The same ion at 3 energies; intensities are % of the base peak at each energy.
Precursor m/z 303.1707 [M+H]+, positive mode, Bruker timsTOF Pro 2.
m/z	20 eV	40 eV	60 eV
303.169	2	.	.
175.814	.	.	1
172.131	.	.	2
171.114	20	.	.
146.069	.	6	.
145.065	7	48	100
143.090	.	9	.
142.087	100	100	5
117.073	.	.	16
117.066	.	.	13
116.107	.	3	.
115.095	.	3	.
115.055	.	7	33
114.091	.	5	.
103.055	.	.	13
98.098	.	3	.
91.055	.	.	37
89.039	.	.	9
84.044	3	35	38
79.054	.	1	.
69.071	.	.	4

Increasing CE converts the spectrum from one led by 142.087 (C7H12NO2+) to one led by 145.065 (C10H9O+).
fragments: 171.114 C8H15N2O2+; 145.065 C10H9O+; 142.087 C7H12NO2+; 117.073 C9H9+; 117.066 C4H9N2O2+; 115.055 C9H7+; 103.055 C8H7+; 91.055 C7H7+
formula: C17H22N2O3
smiles: C1C(C)OC(C)CN1C(=O)NCc1c(C)oc2ccccc12
